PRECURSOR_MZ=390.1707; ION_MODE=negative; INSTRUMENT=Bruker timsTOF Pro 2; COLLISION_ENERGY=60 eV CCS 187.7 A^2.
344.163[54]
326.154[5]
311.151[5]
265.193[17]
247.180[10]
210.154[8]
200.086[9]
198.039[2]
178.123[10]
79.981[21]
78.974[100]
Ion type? [M+HCOO]-
Neutral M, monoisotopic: 345.1722
Candidate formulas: C15H27N3O4S (+0.8 ppm), C18H24ClN5 (+1.4 ppm), C17H28ClNO4 (+5.2 ppm), C10H25ClFN7O3 (+9.7 ppm); 46 CHNOPSFCl formulas within 10 ppm
Elemental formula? C15H27N3O4S
Main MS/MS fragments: 344.163 C15H26N3O4S-; 79.981 H2NO2S-; 78.974 HNO2S-
Determine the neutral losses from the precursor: CH2O2 (formic acid from the adduct) to 344.163
Substructures: amide, sulfonamide, piperidine, pyrrolidine
Molecular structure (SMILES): CC1N(C(=O)C2CCN(S(N)(=O)=O)CC2)CCC12CCOCC2
